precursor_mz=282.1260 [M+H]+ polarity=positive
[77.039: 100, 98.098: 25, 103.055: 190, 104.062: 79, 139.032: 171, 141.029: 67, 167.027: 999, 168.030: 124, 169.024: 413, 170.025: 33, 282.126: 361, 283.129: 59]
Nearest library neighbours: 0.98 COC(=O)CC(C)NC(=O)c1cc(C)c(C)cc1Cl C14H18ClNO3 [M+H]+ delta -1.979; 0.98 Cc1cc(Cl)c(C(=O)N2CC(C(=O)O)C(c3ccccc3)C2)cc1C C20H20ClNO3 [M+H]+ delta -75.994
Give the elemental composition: C15H20ClNO2
Determine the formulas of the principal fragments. 167.027 C9H8ClO+, 139.032 C8H8Cl+, 103.055 C8H7+
Identify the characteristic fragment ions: 77.039 = phenyl
Proposed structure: Cc1cc(Cl)c(C(=O)N2CCC(CCO)C2)cc1C
What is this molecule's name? 2-[1-(2-chloro-4,5-dimethylbenzoyl)pyrrolidin-3-yl]ethan-1-ol
Instrument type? Bruker timsTOF Pro 2
Collision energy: 20/40/60 eV combined
CCS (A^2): 164.8
